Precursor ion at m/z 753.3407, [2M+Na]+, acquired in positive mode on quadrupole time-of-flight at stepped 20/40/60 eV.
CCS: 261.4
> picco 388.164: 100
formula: C21H23N3O3
fragments: 388.164 C21H23N3NaO3+
